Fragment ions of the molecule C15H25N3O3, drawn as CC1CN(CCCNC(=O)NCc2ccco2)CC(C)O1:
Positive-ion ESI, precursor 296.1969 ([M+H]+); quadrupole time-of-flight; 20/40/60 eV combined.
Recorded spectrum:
**over 30%** 81.035 [C5H5O+], 181.098 [C9H13N2O2+], 199.145 [C10H19N2O2+], 296.197 [C15H26N3O3+]
**5 to 30%** 128.108 [C7H14NO+], 156.139 [C9H18NO+], 173.166 [C9H21N2O+]
**up to 5%** 141.103 [C7H13N2O+]
